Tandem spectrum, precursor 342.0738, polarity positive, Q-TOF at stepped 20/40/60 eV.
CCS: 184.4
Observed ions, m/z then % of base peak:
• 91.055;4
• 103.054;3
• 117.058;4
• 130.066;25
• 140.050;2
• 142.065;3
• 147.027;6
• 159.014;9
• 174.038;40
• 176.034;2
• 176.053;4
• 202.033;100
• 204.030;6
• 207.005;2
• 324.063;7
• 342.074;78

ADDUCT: [M+H]+
NEUTRAL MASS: 341.0657
PRECURSOR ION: C17H16N3OS2+
FRAGMENTS: 202.033 C11H8NOS+, 174.038 C10H8NS+, 159.014 C9H5NS+
FORMULA: C17H15N3OS2
RDBE: 12
GROUPS: amide; benzene ring; thiazole
SMILES: Cc1ccc(-c2nc(C(=O)Nc3nc4c(s3)CCC4)cs2)cc1
